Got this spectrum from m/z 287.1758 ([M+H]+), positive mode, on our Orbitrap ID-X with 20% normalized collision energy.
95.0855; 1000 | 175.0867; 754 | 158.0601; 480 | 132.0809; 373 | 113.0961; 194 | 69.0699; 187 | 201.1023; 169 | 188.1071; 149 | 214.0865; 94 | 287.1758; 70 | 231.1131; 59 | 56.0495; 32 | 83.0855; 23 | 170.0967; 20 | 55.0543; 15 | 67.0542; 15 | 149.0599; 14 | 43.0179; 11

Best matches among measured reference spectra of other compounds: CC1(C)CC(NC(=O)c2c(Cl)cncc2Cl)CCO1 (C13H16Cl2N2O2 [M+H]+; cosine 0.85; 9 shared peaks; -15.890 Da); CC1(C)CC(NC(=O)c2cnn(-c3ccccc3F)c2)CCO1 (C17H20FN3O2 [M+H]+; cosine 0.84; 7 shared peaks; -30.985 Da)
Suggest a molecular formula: C17H22N2O2
Write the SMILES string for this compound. Cn1c(C(=O)NC2CCOC(C)(C)C2)cc2ccccc21
